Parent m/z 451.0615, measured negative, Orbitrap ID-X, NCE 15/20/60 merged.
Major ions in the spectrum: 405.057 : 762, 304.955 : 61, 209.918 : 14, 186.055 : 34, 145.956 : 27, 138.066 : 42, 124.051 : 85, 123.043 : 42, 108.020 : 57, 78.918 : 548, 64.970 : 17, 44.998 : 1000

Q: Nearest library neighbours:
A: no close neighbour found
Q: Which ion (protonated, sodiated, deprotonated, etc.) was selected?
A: [M+HCOO]-
Q: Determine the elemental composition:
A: C17H19BrN4O3
Q: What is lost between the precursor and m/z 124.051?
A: C13H14BrNO4
Q: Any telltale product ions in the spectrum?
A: 78.918 = bromide
Q: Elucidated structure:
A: COc1ccc(Br)c(C(=O)N2CCC(n3cc(NC(C)=O)cn3)C2)c1
